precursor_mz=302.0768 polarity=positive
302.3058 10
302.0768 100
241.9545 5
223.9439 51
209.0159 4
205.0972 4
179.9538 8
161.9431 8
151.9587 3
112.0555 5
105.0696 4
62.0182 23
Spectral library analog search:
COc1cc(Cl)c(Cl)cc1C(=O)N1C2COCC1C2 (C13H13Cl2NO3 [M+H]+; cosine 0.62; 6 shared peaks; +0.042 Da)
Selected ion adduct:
[M+H]+
Best-fit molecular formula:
C15H12FN3OS
Instrument:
Orbitrap ID-X
Collision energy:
NCE 20%
